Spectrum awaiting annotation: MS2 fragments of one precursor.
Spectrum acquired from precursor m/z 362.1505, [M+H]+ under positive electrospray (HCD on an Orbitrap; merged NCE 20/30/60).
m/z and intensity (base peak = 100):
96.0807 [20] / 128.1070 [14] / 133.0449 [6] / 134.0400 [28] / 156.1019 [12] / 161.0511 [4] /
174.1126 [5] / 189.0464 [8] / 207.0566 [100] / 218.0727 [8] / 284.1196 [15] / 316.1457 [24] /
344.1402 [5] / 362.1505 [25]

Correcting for [M+H]+, the parent compound comes out at 362.1505 - 1.0073 = 361.1432 Da.
Filtering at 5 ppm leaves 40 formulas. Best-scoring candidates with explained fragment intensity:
C12H21FN7O3P +1.3 ppm, 90%
C18H20FN3O4 -1.6 ppm, 100%
C9H22F2N7O4P -1.9 ppm, 89%
Most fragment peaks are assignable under C18H20FN3O4, so it is kept (-1.6 ppm, RDBE 10).
So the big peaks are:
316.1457 C17H19FN3O2+, loss of formic acid (or H2O + CO) (CH2O2)
284.1196 C16H15FN3O+, loss of C2H6O3
218.0727 C11H9FN3O+, loss of C7H12O3
189.0464 C10H6FN2O+, loss of C8H15NO3
156.1019 C8H14NO2+, loss of C10H7FN2O2
128.1070 C7H14NO+, loss of C11H7FN2O3
96.0807 C6H10N+, loss of C12H11FN2O4
Matched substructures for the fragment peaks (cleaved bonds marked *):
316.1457 *C1(COC)CCN(C(=O)c2cc(-c3ccc(F)cc3)n[nH]2)CC1
284.1196 *CC1(*)CCN(C(=O)c2cc(-c3ccc(F)cc3)n[nH]2)CC1
189.0464 *C(=O)c1cc(-c2ccc(F)cc2)n[nH]1
128.1070 *N1CCC(*)(COC)CC1
Assigned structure COCC1(C(=O)O)CCN(C(=O)c2cc(-c3ccc(F)cc3)n[nH]2)CC1; molecular formula C18H20FN3O4.
